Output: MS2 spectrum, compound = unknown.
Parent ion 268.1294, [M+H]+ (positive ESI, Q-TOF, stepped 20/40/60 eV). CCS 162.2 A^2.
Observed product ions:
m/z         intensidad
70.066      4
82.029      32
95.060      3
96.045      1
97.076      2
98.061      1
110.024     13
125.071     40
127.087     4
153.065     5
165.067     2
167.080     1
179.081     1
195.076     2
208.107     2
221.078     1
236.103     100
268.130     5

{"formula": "C12H17N3O4", "smiles": "COCCN1CCN(C(=O)c2cc(C)no2)CC1=O", "name": "1-(2-methoxyethyl)-4-(3-methyl-1,2-oxazole-5-carbonyl)piperazin-2-one"}
